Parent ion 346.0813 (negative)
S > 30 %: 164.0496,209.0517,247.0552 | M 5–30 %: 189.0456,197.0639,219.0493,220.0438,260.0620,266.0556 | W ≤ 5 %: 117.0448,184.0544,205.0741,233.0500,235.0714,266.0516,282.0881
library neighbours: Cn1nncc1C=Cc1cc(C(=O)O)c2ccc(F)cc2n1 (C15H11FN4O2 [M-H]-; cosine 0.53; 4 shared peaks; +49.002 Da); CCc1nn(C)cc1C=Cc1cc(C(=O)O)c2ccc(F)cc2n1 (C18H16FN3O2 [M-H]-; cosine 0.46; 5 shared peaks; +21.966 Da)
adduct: [M-H]-
formula: C17H12F3N3O2
fragments: 266.0516 C15H6F2N3-; 260.0620 C16H7FN3-; 117.0448 C7H5N2-
smiles: Cn1cc(C=Cc2cc(C(=O)O)c3ccc(F)cc3n2)c(C(F)F)n1
name: 2-{2-[3-(difluoromethyl)-1-methyl-1H-pyrazol-4-yl]ethenyl}-7-fluoroquinoline-4-carboxylic acid
instrument: Bruker timsTOF Pro 2
collision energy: 60 eV
ccs: 188.0
